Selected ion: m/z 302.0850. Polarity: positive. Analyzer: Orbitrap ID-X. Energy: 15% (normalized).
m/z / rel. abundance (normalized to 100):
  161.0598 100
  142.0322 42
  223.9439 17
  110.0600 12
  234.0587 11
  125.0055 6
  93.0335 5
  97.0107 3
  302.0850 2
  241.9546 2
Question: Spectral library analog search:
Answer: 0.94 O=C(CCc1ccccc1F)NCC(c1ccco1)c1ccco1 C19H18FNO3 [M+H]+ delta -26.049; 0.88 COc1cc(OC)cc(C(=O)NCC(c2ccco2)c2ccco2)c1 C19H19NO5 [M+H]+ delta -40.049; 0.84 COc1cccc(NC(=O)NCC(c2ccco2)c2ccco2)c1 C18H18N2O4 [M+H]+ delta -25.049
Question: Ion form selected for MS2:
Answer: [M+H]+
Question: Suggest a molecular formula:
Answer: C16H15NO3S
Question: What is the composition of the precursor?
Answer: C16H16NO3S+
Question: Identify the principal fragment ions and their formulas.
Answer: 161.0598 C10H9O2+, 142.0322 C6H8NOS+, 110.0600 C6H8NO+
Question: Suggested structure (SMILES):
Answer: O=C(Cc1ccsc1)NCC(c1ccco1)c1ccco1
